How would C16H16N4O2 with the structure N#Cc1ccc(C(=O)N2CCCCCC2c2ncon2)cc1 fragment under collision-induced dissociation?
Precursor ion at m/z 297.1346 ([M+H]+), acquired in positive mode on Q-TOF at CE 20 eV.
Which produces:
strong (>30%): 130.029 [C8H4NO+] 227.119 [C14H15N2O+]
medium (5-30%): 297.136 [C16H17N4O2+] 269.139 [C15H17N4O+]
weak (<5%): 252.115 [C15H14N3O+] 98.097 [C6H12N+] 123.092 [C7H11N2+] 96.081 [C6H10N+]
CCS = 169.5
